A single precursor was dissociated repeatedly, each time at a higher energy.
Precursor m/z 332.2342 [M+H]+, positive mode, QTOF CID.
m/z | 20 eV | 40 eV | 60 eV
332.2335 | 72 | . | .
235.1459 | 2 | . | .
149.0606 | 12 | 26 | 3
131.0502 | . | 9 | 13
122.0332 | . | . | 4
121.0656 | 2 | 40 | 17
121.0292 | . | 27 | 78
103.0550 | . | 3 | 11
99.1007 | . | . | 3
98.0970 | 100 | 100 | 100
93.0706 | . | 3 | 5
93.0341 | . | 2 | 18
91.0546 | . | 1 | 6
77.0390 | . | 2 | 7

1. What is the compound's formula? C19H29N3O2
2. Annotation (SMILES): CCOc1ccccc1C(=O)N1CCN(CC2CCNCC2)CC1
